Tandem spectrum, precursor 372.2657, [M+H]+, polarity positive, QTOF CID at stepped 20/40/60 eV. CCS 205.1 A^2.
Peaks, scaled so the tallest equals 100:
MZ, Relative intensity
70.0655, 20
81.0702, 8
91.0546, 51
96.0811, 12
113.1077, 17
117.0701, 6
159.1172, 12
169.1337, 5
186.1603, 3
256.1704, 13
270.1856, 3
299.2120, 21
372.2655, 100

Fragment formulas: 299.2120 C19H27N2O+, 256.1704 C17H22NO+, 159.1172 C12H15+, 113.1077 C6H13N2+, 96.0811 C6H10N+, 91.0546 C7H7+, 81.0702 C6H9+, 70.0655 C4H8N+
Identify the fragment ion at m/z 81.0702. C6H9+
To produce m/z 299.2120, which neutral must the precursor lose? C3H7NO
So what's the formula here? C22H33N3O2
What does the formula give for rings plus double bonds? 8
Which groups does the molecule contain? amide, tertiary amine, benzene ring, piperidine
Resolved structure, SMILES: c1ccccc1C1CCC(C(=O)NC2CCN(CC(=O)N(C)C)CC2)CC1
